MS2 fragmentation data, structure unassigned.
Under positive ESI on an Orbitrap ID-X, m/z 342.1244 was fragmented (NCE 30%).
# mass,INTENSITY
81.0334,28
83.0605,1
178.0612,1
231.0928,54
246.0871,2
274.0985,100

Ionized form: [M+H]+. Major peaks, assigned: 274.0985 C14H13FN3O2+, 231.0928 C13H12FN2O+, 81.0334 C5H5O+. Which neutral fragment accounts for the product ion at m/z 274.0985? C4H4O. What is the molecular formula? C18H16FN3O3. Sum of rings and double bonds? 12. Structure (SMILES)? CN1C(=O)NC(c2ccc(F)cc2)C2=C1CN(Cc1ccco1)C2=O.
